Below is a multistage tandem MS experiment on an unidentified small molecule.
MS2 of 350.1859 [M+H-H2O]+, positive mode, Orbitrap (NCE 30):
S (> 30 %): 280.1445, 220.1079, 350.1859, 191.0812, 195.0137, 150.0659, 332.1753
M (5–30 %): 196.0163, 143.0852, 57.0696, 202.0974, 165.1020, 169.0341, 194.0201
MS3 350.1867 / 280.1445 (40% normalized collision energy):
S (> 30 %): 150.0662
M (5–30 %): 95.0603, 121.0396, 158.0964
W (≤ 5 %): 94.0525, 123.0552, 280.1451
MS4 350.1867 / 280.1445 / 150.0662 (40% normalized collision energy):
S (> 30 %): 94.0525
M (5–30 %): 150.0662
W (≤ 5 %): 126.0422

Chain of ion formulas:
C21H24N3O2+, minus C4H6O gives C17H18N3O+, minus C10H10 gives C7H8N3O+
{"formula": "C21H25N3O3", "smiles": "CC(C)C(=O)Nc1cc(C(=O)N2CCC(O)(c3ccccc3)CC2)ccn1"}
